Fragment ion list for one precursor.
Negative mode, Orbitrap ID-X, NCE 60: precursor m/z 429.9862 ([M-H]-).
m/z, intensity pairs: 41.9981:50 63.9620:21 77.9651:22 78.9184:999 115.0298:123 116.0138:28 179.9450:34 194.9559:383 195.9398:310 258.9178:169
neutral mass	430.9939
precursor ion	C18H13BrN3O3S-
fragments	258.9178 C7H4BrN2O2S-, 179.9450 C7H3BrN-, 78.9184 Br-, 41.9981 CNO-
diagnostic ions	78.9184 = bromide; 41.9981 = cyanate
formula	C18H14BrN3O3S
rdbe	13
groups	amide, nitrile, sulfonamide, benzene ring, indole, aryl bromide
smiles	Cc1cccc2c(CC(=O)NS(=O)(=O)c3cc(Br)cc(C#N)c3)c[nH]c12
